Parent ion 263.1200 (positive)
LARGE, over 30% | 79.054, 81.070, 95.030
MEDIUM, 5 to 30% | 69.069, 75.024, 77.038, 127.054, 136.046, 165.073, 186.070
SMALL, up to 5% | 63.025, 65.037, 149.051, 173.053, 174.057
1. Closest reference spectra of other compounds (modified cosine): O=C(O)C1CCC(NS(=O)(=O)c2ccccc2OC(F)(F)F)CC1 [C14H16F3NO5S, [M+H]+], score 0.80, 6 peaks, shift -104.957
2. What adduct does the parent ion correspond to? [M+H]+
3. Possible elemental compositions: C9H18F4N2S (+0.2 ppm), C15H19O2P (+1.7 ppm), C6H17ClF2N6O (+2.6 ppm), C14H15FN2O2 (+3.7 ppm), C14H18N2OS (-4.8 ppm); 17 CHNOPSFCl formulas within 10 ppm
4. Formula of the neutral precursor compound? C14H15FN2O2
5. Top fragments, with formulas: 95.030 C6H4F+, 81.070 C6H9+, 79.054 C6H7+, 77.038 C6H5+, 69.069 C5H9+
6. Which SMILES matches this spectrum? CC1(c2nc(-c3cccc(F)c3)no2)CCOCC1
7. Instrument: Bruker timsTOF Pro 2
8. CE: 60 eV
9. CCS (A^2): 156.4
